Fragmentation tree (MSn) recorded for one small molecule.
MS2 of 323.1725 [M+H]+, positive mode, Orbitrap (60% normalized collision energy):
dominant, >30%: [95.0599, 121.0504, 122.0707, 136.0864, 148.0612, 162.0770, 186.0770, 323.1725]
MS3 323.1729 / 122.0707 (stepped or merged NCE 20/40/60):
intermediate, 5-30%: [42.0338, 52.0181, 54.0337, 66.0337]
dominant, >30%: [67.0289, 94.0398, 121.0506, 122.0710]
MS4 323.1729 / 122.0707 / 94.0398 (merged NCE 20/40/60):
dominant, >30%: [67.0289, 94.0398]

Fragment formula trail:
C16H19N8+, minus C10H11N5 gives C6H8N3+, minus C2H4 gives C4H4N3+
1. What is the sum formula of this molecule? C16H18N8
2. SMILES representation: c1nc2ncnc(N3CC4CN(c5cc(C)ncn5)CC4C3)c2[nH]1
